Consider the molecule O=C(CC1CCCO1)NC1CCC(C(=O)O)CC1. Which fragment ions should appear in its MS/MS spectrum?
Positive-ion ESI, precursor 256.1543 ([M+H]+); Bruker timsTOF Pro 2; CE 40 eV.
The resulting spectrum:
strong (>30%): 81.070 [C6H9+] 126.092 [C7H12NO+] 71.049 [C4H7O+]
medium (5-30%): 109.064 [C7H9O+] 144.101 [C7H14NO2+] 79.054 [C6H7+] 83.085 [C6H11+] 67.053 [C5H7+]
CCS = 158.8
